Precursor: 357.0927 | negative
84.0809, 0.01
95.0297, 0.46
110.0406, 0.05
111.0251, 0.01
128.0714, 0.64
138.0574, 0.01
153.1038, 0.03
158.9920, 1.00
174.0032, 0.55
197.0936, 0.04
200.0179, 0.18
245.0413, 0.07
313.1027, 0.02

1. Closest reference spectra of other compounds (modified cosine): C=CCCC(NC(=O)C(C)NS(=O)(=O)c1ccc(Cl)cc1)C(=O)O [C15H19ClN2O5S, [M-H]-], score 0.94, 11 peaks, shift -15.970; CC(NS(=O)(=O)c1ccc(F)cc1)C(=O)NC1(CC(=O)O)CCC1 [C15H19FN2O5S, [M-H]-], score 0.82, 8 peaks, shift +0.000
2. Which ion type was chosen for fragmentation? [M-H]-
3. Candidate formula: C15H19FN2O5S
4. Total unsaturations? 7
5. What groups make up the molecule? carboxylic acid; amide; sulfonamide; benzene ring; aryl fluoride
6. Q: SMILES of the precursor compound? O=S(=O)(NC(C)C(=O)NC1(C(=O)O)CCCC1)c1ccc(F)cc1
7. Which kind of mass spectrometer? Bruker timsTOF Pro 2
8. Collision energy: 40 eV
9. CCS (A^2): 188.3
